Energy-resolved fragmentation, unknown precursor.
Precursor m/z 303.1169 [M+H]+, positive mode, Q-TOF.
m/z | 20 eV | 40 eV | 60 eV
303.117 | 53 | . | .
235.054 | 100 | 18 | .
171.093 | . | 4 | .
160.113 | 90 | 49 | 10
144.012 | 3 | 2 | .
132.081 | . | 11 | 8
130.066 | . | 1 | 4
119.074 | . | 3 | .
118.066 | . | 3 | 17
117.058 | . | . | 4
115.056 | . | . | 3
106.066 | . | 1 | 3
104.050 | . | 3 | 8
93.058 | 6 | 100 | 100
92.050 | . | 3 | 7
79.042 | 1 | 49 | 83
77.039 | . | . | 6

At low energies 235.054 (C11H11N2O2S+) dominates the spectrum; 93.058 (C6H7N+) does so at high energies.
FRAGMENTS: 235.054 C11H11N2O2S+; 160.113 C11H14N+; 132.081 C9H10N+; 118.066 C8H8N+; 93.058 C6H7N+; 79.042 C5H5N+
FORMULA: C16H18N2O2S
NAME: N-cyclopentyl-N-phenylpyridine-3-sulfonamide
SMILES: O=S(=O)(c1cccnc1)N(c1ccccc1)C1CCCC1
